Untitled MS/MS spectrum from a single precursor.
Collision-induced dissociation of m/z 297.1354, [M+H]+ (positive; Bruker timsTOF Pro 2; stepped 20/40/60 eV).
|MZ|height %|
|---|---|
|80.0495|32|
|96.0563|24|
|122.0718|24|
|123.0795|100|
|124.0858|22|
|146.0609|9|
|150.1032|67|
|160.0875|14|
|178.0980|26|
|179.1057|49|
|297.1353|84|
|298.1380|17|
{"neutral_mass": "296.1273", "precursor_ion": "C16H17N4O2+", "fragments": "178.0980 C9H12N3O+, 160.0875 C9H10N3+, 150.1032 C8H12N3+, 146.0609 C9H8NO+, 123.0795 C8H11O+, 122.0718 C6H8N3+, 96.0563 C4H6N3+", "formula": "C16H16N4O2", "rdbe": "11", "groups": "amide, nitrile, benzene ring, pyrazole", "smiles": "CC(Oc1ccc(C#N)cc1)C(=O)Nc1cc(C2CC2)n[nH]1", "name": "2-(4-cyanophenoxy)-N-(3-cyclopropyl-1H-pyrazol-5-yl)propanamide"}
